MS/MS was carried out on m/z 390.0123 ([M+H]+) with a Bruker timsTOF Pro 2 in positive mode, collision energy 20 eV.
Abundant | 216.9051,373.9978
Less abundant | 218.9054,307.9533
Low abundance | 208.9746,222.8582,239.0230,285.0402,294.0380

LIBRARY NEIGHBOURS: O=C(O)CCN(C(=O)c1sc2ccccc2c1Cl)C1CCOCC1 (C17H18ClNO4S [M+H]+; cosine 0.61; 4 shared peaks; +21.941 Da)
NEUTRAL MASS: 389.0029
FORMULA: C15H17BrClNO4
SMILES: O=C(O)CCN(C(=O)c1ccc(Br)cc1Cl)C1CCOCC1
